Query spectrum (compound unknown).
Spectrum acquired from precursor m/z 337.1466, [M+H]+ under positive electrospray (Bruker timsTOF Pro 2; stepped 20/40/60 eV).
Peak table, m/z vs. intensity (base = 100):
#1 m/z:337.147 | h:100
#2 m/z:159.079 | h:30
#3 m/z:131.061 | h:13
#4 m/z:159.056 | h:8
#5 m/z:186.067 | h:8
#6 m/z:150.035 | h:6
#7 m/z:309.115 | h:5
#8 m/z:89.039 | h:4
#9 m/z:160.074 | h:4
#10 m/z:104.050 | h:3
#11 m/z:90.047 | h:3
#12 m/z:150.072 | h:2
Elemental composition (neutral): C19H17FN4O
Enter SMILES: Cc1cc(C(=O)N2CCCc3ccc(F)cc32)ccc1-n1cncn1
